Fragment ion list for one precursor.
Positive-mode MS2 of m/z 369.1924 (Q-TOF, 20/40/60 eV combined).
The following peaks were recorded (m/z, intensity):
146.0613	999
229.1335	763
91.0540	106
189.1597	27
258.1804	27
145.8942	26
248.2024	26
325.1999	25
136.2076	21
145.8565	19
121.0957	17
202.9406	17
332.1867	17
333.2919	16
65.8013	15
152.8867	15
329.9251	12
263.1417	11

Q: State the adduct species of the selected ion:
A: [M+H]+
Q: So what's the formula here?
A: C20H24N4O3
Q: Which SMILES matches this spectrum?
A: COc1ccc(CN2CCCCC2c2nnc(C3CCCO3)o2)cc1C#N
